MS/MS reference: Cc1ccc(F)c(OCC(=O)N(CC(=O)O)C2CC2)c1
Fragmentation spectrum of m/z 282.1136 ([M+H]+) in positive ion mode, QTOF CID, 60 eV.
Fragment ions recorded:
big peaks (>30%)	83.030	109.045
mid-size peaks (5-30%)	91.055	95.030	96.037
small peaks (<5%)	75.023	89.039	111.061
Ion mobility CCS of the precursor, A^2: 162.6
